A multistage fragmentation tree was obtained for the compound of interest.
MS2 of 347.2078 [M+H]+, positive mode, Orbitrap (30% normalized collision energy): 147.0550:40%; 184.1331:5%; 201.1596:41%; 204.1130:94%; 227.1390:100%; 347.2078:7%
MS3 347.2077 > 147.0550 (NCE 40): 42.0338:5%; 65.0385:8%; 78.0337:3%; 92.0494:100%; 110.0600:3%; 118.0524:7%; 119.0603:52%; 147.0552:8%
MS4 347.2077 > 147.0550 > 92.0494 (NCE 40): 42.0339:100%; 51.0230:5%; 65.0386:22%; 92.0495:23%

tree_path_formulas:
C18H27N4O3+ -(C10H20N2O2)-> C8H7N2O+ -(C2HNO)-> C6H6N+
Question: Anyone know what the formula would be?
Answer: C18H26N4O3
Question: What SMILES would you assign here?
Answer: COC(=O)C1CCN(CCCNC(=O)c2cc3c(ccn3C)[nH]2)CC1
